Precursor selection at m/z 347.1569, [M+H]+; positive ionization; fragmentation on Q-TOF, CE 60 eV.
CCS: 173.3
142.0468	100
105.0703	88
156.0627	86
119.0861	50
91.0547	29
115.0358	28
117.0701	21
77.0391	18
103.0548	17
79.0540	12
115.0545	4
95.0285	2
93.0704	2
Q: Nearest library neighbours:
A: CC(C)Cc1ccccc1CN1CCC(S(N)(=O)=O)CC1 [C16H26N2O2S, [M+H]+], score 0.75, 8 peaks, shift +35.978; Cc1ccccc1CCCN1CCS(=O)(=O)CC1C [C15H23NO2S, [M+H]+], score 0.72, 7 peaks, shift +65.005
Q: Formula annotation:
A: C19H20F2N2O2
Q: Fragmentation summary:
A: 156.0627 C8H8F2N+, 142.0468 C7H6F2N+, 119.0861 C9H11+, 117.0701 C9H9+, 115.0358 C6H5F2+, 105.0703 C8H9+, 91.0547 C7H7+, 77.0391 C6H5+
Q: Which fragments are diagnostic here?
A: 91.0547 = benzyl/tropylium; 77.0391 = phenyl
Q: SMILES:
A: CNC(=O)C(NC(=O)CCc1ccccc1C)c1ccc(F)c(F)c1
